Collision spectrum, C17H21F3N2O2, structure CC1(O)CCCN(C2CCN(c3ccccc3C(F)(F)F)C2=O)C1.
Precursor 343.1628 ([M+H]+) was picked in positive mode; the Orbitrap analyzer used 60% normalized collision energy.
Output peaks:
82.0647 999 C5H8N+
97.0882 699 C6H11N+
96.0803 157 C6H10N+
209.0642 106 C11H9F2NO+
154.0458 71 C8H6F2N+
124.1116 71 C8H14N+
174.0522 57 C8H7F3N+
208.0566 39 C11H8F2NO+
98.0959 32 C6H12N+
150.0367 29
204.0582 28
123.0435 27 C7H7O2+
136.1118 23 C9H14N+
108.0804 23 C7H10N+
237.0833 22 C12H11F2N2O+
68.0490 22 C4H6N+
